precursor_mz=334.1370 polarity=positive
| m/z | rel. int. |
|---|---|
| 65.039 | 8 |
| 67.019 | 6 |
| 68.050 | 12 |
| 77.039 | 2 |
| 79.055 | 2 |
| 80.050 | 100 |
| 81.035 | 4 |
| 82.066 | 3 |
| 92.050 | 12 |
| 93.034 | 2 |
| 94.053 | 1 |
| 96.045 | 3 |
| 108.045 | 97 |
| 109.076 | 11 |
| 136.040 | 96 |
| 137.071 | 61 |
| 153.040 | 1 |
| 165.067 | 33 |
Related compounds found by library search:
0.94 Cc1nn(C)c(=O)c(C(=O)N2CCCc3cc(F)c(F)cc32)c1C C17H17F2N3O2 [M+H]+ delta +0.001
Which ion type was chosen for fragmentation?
[M+H]+
Candidate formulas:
C17H17F2N3O2 (+2.5 ppm), C10H14F3N9O (+7.2 ppm), C12H15F4N7 (-8.4 ppm), C8H21ClFN7O4 (-9.1 ppm); 54 CHNOPSFCl formulas within 10 ppm
Neutral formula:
C17H17F2N3O2
Label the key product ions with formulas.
165.067 C8H9N2O2+, 137.071 C7H9N2O+, 136.040 C7H6NO2+, 109.076 C6H9N2+, 68.050 C4H6N+
List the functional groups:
amide, benzene ring, aryl fluoride
Top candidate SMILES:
Cc1nn(C)c(=O)c(C(=O)N2CCCc3c(F)ccc(F)c32)c1C
Instrument:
Bruker timsTOF Pro 2
Which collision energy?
60 eV
CCS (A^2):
166.0
